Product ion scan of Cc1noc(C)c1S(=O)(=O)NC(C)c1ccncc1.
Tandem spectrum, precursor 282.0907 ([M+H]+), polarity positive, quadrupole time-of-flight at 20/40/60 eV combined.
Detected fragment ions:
        Mass       I(rel)
     79.0419           14
     80.0497           29
     94.0653           19
    104.0496            3
    106.0630           11
    107.0661           10
    121.0764          100
    282.0913           74
Ion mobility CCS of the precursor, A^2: 166.0
